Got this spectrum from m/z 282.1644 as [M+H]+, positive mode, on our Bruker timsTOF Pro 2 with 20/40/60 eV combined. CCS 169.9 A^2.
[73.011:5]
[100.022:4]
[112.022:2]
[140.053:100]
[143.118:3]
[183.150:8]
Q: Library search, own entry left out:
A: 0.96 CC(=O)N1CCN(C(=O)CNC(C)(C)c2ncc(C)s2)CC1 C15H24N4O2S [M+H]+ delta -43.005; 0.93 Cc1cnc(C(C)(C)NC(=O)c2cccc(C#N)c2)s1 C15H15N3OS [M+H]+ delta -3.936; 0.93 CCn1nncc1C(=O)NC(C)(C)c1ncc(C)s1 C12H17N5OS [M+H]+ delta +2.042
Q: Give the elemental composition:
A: C14H23N3OS
Q: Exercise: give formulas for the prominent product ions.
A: 183.150 C10H19N2O+; 143.118 C7H15N2O+; 140.053 C7H10NS+; 100.022 C4H6NS+
Q: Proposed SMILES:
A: Cc1cnc(C(C)(C)NCC(=O)NC2CCCC2)s1
